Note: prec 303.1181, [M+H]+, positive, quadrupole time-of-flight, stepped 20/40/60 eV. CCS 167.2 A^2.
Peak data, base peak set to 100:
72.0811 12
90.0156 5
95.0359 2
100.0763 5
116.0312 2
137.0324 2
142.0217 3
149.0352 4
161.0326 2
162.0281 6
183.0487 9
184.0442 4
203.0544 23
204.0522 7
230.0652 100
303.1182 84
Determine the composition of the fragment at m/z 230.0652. C8H7F3N5+. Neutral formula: C11H13F3N6O. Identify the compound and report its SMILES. CC(Nc1cc(C(F)(F)F)nc2ncnn12)C(=O)N(C)C.
